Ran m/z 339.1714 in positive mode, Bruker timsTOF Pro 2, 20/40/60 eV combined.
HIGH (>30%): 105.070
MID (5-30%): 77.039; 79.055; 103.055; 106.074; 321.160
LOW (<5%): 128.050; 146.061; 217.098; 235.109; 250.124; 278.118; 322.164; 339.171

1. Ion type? [M+H]+
2. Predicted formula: C20H22N2O3
3. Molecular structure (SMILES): C(C(=O)N(CCO)Cc1ccc(C)cc1)C1C(=O)Nc2ccccc21
